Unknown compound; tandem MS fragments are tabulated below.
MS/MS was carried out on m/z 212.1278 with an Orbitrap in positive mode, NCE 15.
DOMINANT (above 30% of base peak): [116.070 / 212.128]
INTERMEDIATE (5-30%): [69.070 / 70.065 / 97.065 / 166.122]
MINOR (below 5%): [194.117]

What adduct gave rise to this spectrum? [M+H]+. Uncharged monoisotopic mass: 211.1208. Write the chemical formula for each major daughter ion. 166.122 C10H16NO+, 116.070 C5H10NO2+, 97.065 C6H9O+, 70.065 C4H8N+, 69.070 C5H9+. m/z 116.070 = C5H10NO2+. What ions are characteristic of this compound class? 70.065 = pyrrolinium (proline/pyrrolidine immonium). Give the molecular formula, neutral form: C11H17NO3. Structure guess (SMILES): O=C(O)C1CCCN1C(=O)C1CCCC1.
